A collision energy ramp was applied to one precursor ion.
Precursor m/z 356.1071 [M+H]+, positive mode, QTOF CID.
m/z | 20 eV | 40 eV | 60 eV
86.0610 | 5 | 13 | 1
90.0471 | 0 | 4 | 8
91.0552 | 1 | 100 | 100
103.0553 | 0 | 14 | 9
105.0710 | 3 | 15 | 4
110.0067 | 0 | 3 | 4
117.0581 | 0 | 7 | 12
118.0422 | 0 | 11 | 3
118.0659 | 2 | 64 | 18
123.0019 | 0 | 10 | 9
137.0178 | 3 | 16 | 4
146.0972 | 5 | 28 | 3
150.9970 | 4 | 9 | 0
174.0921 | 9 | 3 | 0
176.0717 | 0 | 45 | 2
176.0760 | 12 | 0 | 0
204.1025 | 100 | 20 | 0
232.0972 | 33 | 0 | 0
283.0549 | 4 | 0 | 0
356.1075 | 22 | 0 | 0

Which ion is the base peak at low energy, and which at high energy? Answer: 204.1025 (C12H14NO2+) and 91.0552 (C7H7+), respectively.
Fragments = 204.1025 C12H14NO2+; 176.0717 C10H10NO2+; 146.0972 C10H12N+; 137.0178 C6H5N2S+; 123.0019 C5H3N2S+; 118.0659 C8H8N+; 117.0581 C8H7N+; 105.0710 C8H9+
Formula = C18H17N3O3S
Smiles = CCN1C(=O)COC(c2nc(-c3cccs3)no2)C1c1ccccc1
Name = rac-(5R,6S)-4-ethyl-5-phenyl-6-[3-(thiophen-2-yl)-1,2,4-oxadiazol-5-yl]morpholin-3-one
